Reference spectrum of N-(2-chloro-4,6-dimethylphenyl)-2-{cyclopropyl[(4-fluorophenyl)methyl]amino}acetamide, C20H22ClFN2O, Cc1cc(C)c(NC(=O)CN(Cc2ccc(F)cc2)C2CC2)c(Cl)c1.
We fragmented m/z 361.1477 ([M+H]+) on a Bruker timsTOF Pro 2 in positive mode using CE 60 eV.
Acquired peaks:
- 30-100%: 109.045 [C7H6F+]
- 5-30%: 83.029
Ion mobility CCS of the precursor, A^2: 182.1
